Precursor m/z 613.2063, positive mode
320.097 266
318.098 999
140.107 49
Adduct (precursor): [2M+Na]+. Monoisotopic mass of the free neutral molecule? 295.1088. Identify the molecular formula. C14H18ClN3O2. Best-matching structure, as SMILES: CC(CNC(=O)c1ccc(Cl)cn1)N1CCCCC1=O. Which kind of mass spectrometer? Bruker timsTOF Pro 2. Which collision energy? 60 eV. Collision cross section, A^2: 244.1.
